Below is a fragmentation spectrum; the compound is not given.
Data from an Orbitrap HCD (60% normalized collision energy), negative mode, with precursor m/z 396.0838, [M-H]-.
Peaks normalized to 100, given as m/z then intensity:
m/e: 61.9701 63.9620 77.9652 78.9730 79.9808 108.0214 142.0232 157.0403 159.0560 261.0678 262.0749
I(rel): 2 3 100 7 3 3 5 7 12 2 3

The [M-H]- assignment implies a neutral mass of 396.0838 + 1.0073 = 397.0911 Da.
Neutral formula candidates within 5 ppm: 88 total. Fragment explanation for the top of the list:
C17H17F2N3O4S +0.7 ppm, 100%
C12H15N9O5S -1.5 ppm, 100%
C11H19N5O9S +1.8 ppm, 100%
C14H18F3N3O5S -2.1 ppm, 100%
Tie-break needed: C17H17F2N3O4S = C12H15N9O5S on fragment coverage. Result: C17H17F2N3O4S (+0.7 ppm, RDBE 10).
Identify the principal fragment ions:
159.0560 C9H7N2O-, loss of C8H9F2NO3S
157.0403 C9H5N2O-, loss of C8H11F2NO3S
78.9730 HNO2S-, loss of C17H15F2N2O2
77.9652 NO2S-, loss of C17H16F2N2O2
63.9620 O2S-, loss of C17H16F2N3O2
Candidate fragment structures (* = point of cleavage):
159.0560 *C(=O)Nc1ccc2c(c1)N(*)CC2
157.0403 *C(=O)Nc1ccc2c(c1)N(*)CC2
78.9730 *S(N)(=O)=O
77.9652 *S(N)(=O)=O
Formula C17H17F2N3O4S - structure COc1ccc(C(F)(F)C(=O)Nc2ccc3c(c2)N(S(N)(=O)=O)CC3)cc1.
